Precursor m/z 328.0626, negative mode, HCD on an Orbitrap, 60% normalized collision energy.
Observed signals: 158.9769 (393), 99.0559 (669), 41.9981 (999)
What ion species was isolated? [M-H]-. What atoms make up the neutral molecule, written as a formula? C14H17Cl2N3O2. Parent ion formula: C14H16Cl2N3O2-. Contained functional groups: lactam; urea; benzene ring; piperazine; aryl chloride. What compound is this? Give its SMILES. CC(Cc1ccc(Cl)cc1Cl)NC(=O)N1CCNC(=O)C1.
